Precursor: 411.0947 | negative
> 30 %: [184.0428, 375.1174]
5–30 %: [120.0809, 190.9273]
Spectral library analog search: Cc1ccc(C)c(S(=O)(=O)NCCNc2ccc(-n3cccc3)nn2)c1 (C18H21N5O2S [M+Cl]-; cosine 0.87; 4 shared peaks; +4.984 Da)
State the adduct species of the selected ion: [M+Cl]-
Which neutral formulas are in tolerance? C19H21FN2O3S (-1.0 ppm), C13H22FN6O2PS (+1.7 ppm), C21H22ClFO3 (+3.1 ppm), C10H20F3N6O4P (+4.6 ppm); 63 CHNOPSFCl formulas within 5 ppm
What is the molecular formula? C19H21FN2O3S
Moieties: lactam; sulfonamide; benzene ring; aryl fluoride
Identify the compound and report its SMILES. Cc1ccc(S(=O)(=O)NCC2CC(=O)N(c3ccc(F)cc3)C2)cc1C
Instrument: Orbitrap ID-X
Energy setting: NCE 15/20/60 merged
